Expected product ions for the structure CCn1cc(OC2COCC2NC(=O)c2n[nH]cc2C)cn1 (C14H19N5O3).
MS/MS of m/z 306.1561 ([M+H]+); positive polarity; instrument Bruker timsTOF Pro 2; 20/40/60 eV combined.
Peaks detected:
30-100%	109.0406 [C5H5N2O+] / 181.0984 [C9H13N2O2+] / 306.1563 [C14H20N5O3+]
5-30%	113.0720 [C5H9N2O+] / 125.0720 [C6H9N2O+] / 163.0875 [C9H11N2O+] / 178.0989 [C9H12N3O+] / 198.1248 [C9H16N3O2+] / 288.1466 [C14H18N5O2+]
0-5%	126.0680 [C5H8N3O+] / 151.0875 [C8H11N2O+] / 180.1138 [C9H14N3O+]
CCS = 170.2
